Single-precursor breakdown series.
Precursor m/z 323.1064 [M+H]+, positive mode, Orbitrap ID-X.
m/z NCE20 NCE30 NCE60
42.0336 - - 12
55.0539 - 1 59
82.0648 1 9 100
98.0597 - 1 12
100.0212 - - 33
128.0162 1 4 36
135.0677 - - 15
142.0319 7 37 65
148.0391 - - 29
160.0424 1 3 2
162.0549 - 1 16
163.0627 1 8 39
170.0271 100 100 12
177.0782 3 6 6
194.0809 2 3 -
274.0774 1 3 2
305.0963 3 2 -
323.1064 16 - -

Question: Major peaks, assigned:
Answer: 170.0271 C7H8NO2S+, 163.0627 C9H9NO2+, 162.0549 C9H8NO2+, 148.0391 C8H6NO2+, 142.0319 C6H8NOS+, 135.0677 C8H9NO+, 128.0162 C5H6NOS+, 100.0212 C4H6NS+
Question: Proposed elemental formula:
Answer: C15H18N2O4S
Question: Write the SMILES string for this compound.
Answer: c1(NC(=O)CSc2nc(C)c(C)o2)ccc(OC)c(OC)c1
Question: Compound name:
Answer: N-(3,4-dimethoxyphenyl)-2-[(4,5-dimethyl-1,3-oxazol-2-yl)sulfanyl]acetamide
